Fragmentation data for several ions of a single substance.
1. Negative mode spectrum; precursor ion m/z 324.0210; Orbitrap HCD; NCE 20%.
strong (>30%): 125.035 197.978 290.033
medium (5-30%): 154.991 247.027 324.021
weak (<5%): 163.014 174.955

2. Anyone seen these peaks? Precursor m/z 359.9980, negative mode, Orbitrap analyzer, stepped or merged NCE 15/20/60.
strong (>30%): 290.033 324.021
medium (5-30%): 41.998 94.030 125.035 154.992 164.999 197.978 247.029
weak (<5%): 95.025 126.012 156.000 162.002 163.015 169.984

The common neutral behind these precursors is 325.0283 from 324.0210 as [M-H]-, 325.0286 from 359.9980 as [M+Cl]-.
formula: C13H12ClN3O3S
fragments: from the [M-H]- precursor, 197.978 C8H5ClNOS-, 154.991 C5H3N2O2S-, 125.035 C5H5N2O2-
name: N-(4-chlorophenyl)-2-{[(2,6-dioxo-1,2,3,6-tetrahydro-4-pyrimidinyl)methyl]sulfanyl}acetamide
smiles: O=C(CSCc1cc(=O)[nH]c(=O)[nH]1)Nc1ccc(Cl)cc1
